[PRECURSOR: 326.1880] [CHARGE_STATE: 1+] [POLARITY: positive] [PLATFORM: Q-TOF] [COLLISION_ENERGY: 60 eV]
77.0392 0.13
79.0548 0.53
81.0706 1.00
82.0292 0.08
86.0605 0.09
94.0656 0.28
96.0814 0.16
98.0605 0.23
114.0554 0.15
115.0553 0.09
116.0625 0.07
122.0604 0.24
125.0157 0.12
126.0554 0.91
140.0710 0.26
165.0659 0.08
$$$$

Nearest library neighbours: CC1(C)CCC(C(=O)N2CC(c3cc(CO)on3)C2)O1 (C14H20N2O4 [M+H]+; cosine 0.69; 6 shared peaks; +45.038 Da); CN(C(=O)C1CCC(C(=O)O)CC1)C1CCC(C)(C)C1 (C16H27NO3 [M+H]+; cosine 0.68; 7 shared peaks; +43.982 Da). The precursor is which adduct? [M+H]+. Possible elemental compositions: C16H24FN3O3 (+1.7 ppm), C15H29ClFNO3 (-3.9 ppm), C11H25ClFN7O (+4.3 ppm); 27 CHNOPSFCl formulas within 10 ppm. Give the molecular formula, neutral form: C16H24FN3O3. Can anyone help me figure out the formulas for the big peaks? 140.0710 C7H10NO2+, 126.0554 C6H8NO2+, 122.0604 C7H8NO+, 114.0554 C5H8NO2+, 98.0605 C5H8NO+, 96.0814 C6H10N+, 94.0656 C6H8N+, 81.0706 C6H9+. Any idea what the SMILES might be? CNC(=O)C1CC(=O)N(C2CN(C(=O)C3(F)CCCCC3)C2)C1.
